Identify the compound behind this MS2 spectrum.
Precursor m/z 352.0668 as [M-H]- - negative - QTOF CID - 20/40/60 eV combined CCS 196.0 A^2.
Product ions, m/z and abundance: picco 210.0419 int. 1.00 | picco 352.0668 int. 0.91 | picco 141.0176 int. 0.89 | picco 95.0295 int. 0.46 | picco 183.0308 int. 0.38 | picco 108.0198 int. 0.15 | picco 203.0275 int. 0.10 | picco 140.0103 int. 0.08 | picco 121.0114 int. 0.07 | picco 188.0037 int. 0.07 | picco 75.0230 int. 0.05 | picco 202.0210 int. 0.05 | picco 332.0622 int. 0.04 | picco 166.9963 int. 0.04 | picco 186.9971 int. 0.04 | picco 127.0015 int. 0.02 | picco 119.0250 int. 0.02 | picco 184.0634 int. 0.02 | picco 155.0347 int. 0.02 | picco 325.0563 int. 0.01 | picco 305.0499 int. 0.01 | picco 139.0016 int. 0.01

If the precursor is [M-H]-, then M = 352.0668 + 1.0073 = 353.0741 Da.
Mass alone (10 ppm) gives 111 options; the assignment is C17H12FN5OS, error -1.7 ppm, RDBE 14.
Top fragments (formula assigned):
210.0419 C10H4N5O-, loss of C7H7FS
183.0308 C9H3N4O-, loss of C8H8FNS
141.0176 C7H6FS-, loss of C10H5N5O
140.0103 C7H5FS-, loss of C10H6N5O
121.0114 C7H5S-, loss of C10H6FN5O
108.0198 C4H2N3O-, loss of C13H9FN2S
95.0295 C6H4F-, loss of C11H7N5OS
Pieces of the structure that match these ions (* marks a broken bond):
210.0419 *C(=O)Nc1cnn(-c2ncccc2C#N)c1
183.0308 *C(=O)Nc1cnn(-c2ncccc2*)c1
141.0176 *c1c(F)cccc1SC
140.0103 *c1c(F)cccc1SC
The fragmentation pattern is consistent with CSc1cccc(F)c1C(=O)Nc1cnn(-c2ncccc2C#N)c1, formula C17H12FN5OS.
